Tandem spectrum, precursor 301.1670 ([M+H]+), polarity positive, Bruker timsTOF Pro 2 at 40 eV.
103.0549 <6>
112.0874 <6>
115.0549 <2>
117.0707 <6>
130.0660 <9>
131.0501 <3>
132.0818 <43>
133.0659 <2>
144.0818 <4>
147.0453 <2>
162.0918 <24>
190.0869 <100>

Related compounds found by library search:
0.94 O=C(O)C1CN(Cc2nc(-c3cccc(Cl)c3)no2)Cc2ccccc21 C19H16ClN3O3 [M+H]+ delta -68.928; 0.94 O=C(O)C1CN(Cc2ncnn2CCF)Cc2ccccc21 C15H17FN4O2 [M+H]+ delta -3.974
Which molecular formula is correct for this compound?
C16H20N4O2
Precursor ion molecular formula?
C16H21N4O2+
Assign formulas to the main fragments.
190.0869 C11H12NO2+, 162.0918 C10H12NO+, 144.0818 C10H10N+, 132.0818 C9H10N+, 130.0660 C9H8N+, 117.0707 C9H9+, 112.0874 C5H10N3+, 103.0549 C8H7+
Functional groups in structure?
carboxylic acid; tertiary amine; benzene ring
Compound:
2-[(5-ethyl-4-methyl-4H-1,2,4-triazol-3-yl)methyl]-1,2,3,4-tetrahydroisoquinoline-4-carboxylic acid
Canonical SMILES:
CCc1nnc(CN2Cc3ccccc3C(C(=O)O)C2)n1C
